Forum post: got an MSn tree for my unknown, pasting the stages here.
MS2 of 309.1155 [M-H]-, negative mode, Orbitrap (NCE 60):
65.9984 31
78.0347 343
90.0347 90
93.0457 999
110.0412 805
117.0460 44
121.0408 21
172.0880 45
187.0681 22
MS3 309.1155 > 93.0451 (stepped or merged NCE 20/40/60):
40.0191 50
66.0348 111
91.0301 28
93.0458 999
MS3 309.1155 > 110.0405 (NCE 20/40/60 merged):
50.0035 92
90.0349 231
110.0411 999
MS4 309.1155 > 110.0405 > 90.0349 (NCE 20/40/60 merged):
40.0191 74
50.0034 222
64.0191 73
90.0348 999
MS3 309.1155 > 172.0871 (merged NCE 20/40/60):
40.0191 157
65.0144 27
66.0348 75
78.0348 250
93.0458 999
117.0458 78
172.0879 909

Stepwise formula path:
C17H14FN4O- -(C12H9FN2O)-> C5H5N2-
C17H14FN4O- -(C11H9N3O)-> C6H5FN- -(FH)-> C6H4N-
C17H14FN4O- -(C7H4FNO)-> C10H10N3-
FORMULA: C17H15FN4O
SMILES: CCc1c(C(=O)Nc2cccc(F)c2)cnn1-c1ccccn1
